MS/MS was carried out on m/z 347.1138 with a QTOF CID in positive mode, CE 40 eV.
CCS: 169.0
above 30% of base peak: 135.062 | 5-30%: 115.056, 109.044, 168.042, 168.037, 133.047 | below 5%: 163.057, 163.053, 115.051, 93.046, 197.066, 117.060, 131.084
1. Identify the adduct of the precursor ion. [M+H-NH3]+
2. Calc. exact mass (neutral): 363.1343
3. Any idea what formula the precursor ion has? C16H16FN4O4+
4. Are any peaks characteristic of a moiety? 109.044 = fluorobenzyl
5. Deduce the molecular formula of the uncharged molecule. C16H18FN5O4
6. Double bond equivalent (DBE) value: 10
7. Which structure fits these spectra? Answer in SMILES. CCc1[nH]nc(C(=O)NCC(Cc2ccc(F)cc2)C(N)=O)c1[N+](=O)[O-]
